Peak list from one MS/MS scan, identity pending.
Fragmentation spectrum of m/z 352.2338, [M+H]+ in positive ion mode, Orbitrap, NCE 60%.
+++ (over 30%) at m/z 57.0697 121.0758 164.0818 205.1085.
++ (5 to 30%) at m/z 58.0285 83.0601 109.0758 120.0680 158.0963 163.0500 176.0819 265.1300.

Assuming [M+H]+, subtracting the adduct gives 352.2338 - 1.0073 = 351.2265 Da for the neutral.
Mass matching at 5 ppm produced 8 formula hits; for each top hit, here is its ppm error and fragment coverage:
C15H31F2N5S -0.9 ppm, 48%
C12H30ClN9O +1.0 ppm, 43%
C11H30N9O2P +1.5 ppm, 49%
C17H29N5O3 -1.5 ppm, 100%
C14H30FN5O4 -4.7 ppm, 48%
Most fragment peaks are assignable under C17H29N5O3, so it is kept (-1.5 ppm, RDBE 6).
Explained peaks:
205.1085 C10H13N4O+, loss of C7H17NO2
176.0819 C9H10N3O+, loss of C8H20N2O2
164.0818 C8H10N3O+, loss of C9H20N2O2
121.0758 C7H9N2+, loss of C10H21N3O3
83.0601 C4H7N2+, loss of C13H23N3O3
58.0285 C2H4NO+, loss of C15H26N4O2
57.0697 C4H9+, loss of C13H21N5O3; butyl cation
Fragment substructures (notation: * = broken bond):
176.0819 *C(=O)N1CC(*)C(c2nccn2C)C1
83.0601 *c1nccn1C
57.0697 *CC(C)C
The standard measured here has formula C17H29N5O3 and structure C(=O)(N(C)CC(C)C)N1CC(NC(=O)COC)C(c2nccn2C)C1.
